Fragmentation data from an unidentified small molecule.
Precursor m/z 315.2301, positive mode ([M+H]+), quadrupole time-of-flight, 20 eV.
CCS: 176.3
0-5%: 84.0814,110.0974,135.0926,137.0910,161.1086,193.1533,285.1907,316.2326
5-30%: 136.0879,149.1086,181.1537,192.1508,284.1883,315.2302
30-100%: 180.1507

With [M+H]+ as the ion type, we get M = 315.2301 - 1.0073 = 314.2228.
Note: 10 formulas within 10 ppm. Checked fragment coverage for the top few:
C14H27FN6O -0.7 ppm, 83%
C17H26N6 +3.0 ppm, 90%
C14H30N6S -7.8 ppm, 83%
C17H26N6 explains the most fragment signal, so it is taken as the formula (+3.0 ppm, 8 rings plus double bonds).
Product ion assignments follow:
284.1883 C16H22N5+, loss of methylamine (CH5N)
192.1508 C11H18N3+, loss of C6H9N3
180.1507 C10H18N3+, loss of C7H9N3
149.1086 C9H13N2+, loss of C8H14N4
136.0879 C7H10N3+, loss of C10H17N3
The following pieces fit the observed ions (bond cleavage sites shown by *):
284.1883 *CCCC(CNc1nc(C)cnc1C)C(*)c1ccnn1C
192.1508 *CC1CCCN(C)C1c1ccnn1C
180.1507 *C1CCCN(C)C1c1ccnn1C
136.0879 *CNc1nc(C)cnc1C
Identification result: 3,6-dimethyl-N-{[(2R,3S)-1-methyl-2-(1-methyl-1H-pyrazol-5-yl)piperidin-3-yl]methyl}pyrazin-2-amine (C17H26N6) with SMILES Cc1cnc(C)c(NCC2CCCN(C)C2c2ccnn2C)n1.
